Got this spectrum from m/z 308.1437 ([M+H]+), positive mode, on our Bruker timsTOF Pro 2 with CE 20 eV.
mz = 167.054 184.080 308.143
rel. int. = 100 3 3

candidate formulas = C15H21N3O2S (+3.2 ppm), C7H17F4N7O2 (-5.1 ppm), C17H22ClNO2 (+8.2 ppm); 32 CHNOPSFCl formulas within 10 ppm
formula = C15H21N3O2S
smiles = CCCc1cc(C(=O)NC(C)(C)c2noc(C)n2)sc1C
